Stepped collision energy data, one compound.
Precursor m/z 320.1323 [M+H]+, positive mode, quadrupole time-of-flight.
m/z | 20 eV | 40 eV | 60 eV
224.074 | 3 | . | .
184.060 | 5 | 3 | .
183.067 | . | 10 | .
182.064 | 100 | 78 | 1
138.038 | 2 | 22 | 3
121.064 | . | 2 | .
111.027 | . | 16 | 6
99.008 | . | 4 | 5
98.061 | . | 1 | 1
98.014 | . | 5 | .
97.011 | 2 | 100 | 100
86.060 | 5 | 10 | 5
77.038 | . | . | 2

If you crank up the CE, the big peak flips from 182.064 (C9H12NOS+) to 97.011 (C5H5S+).
fragments	182.064 C9H12NOS+, 138.038 C7H8NS+, 111.027 C6H7S+, 97.011 C5H5S+
formula	C17H21NO3S
smiles	CCc1ccc(C2COCCN2C(=O)CCc2ccsc2)o1
